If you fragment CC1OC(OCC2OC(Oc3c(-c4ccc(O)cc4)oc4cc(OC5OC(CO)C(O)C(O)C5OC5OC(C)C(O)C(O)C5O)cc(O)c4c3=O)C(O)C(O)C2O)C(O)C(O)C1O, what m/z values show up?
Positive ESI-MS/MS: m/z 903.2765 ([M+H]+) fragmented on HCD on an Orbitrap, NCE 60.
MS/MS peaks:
mass/charge: 287.0555, 71.0488, 85.0281, 153.0175, 165.0184
abundance: 100, 7, 6, 3, 2
label: -, C4H7O+, C4H5O2+, -, -
